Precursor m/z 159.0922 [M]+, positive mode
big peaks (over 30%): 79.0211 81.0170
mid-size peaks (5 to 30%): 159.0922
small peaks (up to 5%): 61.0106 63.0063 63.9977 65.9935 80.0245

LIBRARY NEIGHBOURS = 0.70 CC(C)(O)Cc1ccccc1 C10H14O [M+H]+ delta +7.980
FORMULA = C10H11N2+
INSTRUMENT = Orbitrap ID-X
COLLISION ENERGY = 20% (normalized)
